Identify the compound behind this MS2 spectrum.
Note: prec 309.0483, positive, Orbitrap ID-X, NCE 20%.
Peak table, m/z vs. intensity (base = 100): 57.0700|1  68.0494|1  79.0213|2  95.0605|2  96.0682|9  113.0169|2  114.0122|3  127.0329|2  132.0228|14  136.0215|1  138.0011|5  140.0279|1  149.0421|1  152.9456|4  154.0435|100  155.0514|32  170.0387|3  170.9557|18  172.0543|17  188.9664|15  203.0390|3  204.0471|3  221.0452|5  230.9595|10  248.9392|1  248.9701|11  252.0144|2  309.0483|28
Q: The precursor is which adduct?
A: [M+H]+
Q: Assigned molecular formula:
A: C12H12N4O2S2
Q: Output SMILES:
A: C=CCn1c(CSc2ccccc2[N+](=O)[O-])n[nH]c1=S
